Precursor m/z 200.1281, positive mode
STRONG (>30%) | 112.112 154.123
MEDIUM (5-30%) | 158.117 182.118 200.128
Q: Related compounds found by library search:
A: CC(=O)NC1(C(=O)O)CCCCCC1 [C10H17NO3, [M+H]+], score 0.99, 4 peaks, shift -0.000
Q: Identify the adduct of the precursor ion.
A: [M+H]+
Q: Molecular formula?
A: C10H17NO3
Q: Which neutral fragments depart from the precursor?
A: H2O (water) to 182.118, C2H2O (ketene) to 158.117, CH2O2 (formic acid (or H2O + CO)) to 154.123
Q: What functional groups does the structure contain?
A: carboxylic acid; amide
Q: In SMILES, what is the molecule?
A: CC(=O)NC1(C(=O)O)CCC(C)CC1
Q: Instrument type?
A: Orbitrap ID-X
Q: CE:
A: NCE 15%
